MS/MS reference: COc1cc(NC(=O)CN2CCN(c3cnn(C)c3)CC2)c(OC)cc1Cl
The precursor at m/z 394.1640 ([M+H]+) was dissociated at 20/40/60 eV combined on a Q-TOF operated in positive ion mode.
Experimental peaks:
major: 179.1298 394.1646
moderate: 70.0662 108.0562 136.0877 164.1067
minor: 97.0765
